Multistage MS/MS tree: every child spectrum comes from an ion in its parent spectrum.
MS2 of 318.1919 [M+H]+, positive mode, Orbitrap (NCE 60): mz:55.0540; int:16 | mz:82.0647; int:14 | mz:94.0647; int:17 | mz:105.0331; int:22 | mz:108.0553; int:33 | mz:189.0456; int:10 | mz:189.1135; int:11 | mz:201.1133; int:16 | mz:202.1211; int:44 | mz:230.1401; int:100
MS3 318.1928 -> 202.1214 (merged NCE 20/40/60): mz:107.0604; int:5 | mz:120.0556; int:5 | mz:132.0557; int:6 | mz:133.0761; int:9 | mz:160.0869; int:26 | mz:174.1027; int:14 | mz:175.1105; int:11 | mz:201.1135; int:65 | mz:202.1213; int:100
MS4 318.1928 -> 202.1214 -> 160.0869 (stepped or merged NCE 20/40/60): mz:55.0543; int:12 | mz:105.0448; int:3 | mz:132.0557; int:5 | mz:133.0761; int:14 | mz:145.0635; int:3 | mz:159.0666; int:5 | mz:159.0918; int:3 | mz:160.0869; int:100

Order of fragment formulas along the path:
C16H24N5O2+ -(C5H10NO2)-> C11H14N4+ -(C2H4N)-> C9H10N3+
Chemical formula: C16H23N5O2
Structure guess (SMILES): CC(C)OCC(=O)Nc1c(-c2cnn(C)c2)nc2n1CCCC2
